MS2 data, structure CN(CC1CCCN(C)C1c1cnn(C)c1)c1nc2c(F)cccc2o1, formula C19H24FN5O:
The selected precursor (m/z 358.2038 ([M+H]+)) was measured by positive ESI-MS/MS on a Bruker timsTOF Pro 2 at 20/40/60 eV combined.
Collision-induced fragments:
94.066	4.3
95.030	6.3
95.061	30.4
108.082	5.5
110.097	12.6 (C7H12N+)
135.093	36.6
138.036	21.3 (C7H5FNO+)
149.108	6.8
151.039	5.1
152.049	4.1
161.108	6.1
179.062	91.9 (C9H8FN2O+)
192.150	55.8
317.176	5.3 (C17H22FN4O+)
327.162	13.7 (C18H20FN4O+)
358.205	100.0 (C19H25FN5O+)
